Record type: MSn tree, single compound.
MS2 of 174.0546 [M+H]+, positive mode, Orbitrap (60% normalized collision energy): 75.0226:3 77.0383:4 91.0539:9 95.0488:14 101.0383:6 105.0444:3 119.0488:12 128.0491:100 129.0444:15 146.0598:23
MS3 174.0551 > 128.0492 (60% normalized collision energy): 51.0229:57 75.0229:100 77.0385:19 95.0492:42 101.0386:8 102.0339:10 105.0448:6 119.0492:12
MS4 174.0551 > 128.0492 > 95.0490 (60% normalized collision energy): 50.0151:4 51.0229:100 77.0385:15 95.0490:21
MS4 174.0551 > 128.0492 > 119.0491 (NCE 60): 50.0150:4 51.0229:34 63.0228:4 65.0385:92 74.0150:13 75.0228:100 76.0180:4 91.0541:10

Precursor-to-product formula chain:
C10H8NO2+ -(CH2O2)-> C9H6N+
{"formula": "C10H7NO2", "smiles": "O=C(O)c1nccc2ccccc12", "name": "Isoquinoline-1-carboxylic acid"}
